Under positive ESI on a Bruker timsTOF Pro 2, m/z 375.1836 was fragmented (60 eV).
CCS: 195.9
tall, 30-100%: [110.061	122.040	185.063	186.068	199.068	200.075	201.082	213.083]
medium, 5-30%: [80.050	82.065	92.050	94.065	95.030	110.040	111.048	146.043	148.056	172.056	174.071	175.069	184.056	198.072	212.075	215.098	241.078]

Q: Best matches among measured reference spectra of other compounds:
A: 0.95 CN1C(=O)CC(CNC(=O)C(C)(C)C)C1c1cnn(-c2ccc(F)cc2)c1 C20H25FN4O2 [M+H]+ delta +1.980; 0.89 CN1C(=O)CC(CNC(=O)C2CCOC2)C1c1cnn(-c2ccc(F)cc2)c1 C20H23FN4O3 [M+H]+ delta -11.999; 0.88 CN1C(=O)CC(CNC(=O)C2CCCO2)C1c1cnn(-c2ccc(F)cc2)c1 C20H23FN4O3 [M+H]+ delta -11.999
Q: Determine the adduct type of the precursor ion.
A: [M+H]+
Q: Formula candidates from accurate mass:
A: C13H29Cl2FN6O (-0.2 ppm), C13H31ClN4O4S (+2.3 ppm), C19H23FN4O3 (+2.4 ppm), C14H23F5N4O2 (+5.9 ppm), C17H31N2O3PS (-8.0 ppm); 78 CHNOPSFCl formulas within 10 ppm
Q: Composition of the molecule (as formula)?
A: C19H23FN4O3
Q: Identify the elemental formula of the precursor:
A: C19H24FN4O3+
Q: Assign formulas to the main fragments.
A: 213.083 C13H10FN2+; 201.082 C12H10FN2+; 200.075 C12H9FN2+; 199.068 C12H8FN2+; 198.072 C13H9FN+
Q: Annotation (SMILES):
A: COC(C)C(=O)NCC1CC(=O)N(C)C1c1cnn(-c2ccc(F)cc2)c1
